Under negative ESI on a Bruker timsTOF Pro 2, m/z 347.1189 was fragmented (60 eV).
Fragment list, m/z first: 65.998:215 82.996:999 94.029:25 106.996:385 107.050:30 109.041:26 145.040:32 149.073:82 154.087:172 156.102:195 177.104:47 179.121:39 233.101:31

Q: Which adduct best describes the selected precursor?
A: [M-H]-
Q: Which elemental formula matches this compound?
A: C16H20N4O3S
Q: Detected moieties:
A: carboxylic acid; amide; piperidine; thiophene
Q: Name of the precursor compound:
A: 3-(1-{1-[(thiophen-2-yl)methyl]-1H-1,2,3-triazole-4-carbonyl}piperidin-3-yl)propanoic acid
Q: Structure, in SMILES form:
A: O=C(O)CCC1CCCN(C(=O)c2cn(Cc3cccs3)nn2)C1
